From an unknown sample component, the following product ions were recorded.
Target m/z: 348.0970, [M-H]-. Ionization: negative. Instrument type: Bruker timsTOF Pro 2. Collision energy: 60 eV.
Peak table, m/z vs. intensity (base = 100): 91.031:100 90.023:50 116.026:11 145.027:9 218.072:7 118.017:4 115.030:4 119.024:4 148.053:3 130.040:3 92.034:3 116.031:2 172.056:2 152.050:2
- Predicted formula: C17H14F3N3O2
- Tentative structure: N#Cc1c[nH]c(C(=O)N2CC(O)CC2c2ccccc2C(F)(F)F)c1
